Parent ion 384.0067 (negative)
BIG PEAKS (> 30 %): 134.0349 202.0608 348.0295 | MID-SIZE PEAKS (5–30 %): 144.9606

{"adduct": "[M+Cl]-", "candidate_formulas": "C16H13Cl2N3O2 (-3.4 ppm), C14H12Cl2F3N3 (+3.6 ppm), C13H16ClNO6S (-4.0 ppm), C12H9Cl2N9 (+4.3 ppm); 62 CHNOPSFCl formulas within 5 ppm", "formula": "C16H13Cl2N3O2", "smiles": "O=C(Nc1ccnc(NC(=O)C2CC2)c1)c1c(Cl)cccc1Cl", "instrument": "Orbitrap ID-X", "collision_energy": "merged NCE 15/20/60"}
